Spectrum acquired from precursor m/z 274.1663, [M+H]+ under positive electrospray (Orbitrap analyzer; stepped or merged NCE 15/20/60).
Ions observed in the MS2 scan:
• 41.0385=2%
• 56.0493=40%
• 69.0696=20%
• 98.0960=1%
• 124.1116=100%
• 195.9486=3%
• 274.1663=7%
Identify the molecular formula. C14H19N5O
Translate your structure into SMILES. Cn1ccc(-c2noc(C3CCN3C3CCCC3)n2)n1
